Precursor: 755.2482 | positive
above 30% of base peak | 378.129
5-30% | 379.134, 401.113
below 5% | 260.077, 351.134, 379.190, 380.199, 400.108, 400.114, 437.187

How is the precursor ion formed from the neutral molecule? [2M+H]+. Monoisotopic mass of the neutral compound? 377.1198. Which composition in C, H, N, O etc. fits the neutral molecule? C21H19N3O2S. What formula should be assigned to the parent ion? C42H39N6O4S2+. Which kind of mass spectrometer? Bruker timsTOF Pro 2. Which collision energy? 40 eV. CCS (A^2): 260.8.
